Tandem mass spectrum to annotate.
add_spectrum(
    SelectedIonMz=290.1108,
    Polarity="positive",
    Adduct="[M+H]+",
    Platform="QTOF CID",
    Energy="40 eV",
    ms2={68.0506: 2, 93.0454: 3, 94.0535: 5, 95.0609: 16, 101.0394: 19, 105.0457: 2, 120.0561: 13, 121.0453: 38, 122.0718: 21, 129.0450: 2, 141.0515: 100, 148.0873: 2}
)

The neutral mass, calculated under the [M+H]+ assumption, is 290.1108 - 1.0073 = 289.1035 Da.
Mass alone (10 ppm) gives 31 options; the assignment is C15H13F2N3O, error +3.0 ppm, RDBE 10.
Candidate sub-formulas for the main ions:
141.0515 C8H7F2+, loss of C7H7N3O
122.0718 C6H8N3+, loss of C9H6F2O
121.0453 C8H6F+, loss of C7H8FN3O
120.0561 C6H6N3+, loss of C9H8F2O
95.0609 C5H7N2+, loss of C10H7F2NO
Match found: C15H13F2N3O / CC(C(=O)N1Cc2cncnc2C1)c1ccc(F)cc1F
